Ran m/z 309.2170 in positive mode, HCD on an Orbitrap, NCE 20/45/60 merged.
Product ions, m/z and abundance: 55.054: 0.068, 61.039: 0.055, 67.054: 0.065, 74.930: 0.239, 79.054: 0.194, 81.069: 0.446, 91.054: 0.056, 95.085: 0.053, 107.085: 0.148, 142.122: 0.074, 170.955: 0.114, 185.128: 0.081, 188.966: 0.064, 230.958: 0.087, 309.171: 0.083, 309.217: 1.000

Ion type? [M+H]+
Deduce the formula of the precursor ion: C17H29N2O3+
Which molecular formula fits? C17H28N2O3
RDBE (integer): 5
Assigned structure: O=C(NC1CC2(CCOCC2)C1)NC1CC2(CCOCC2)C1
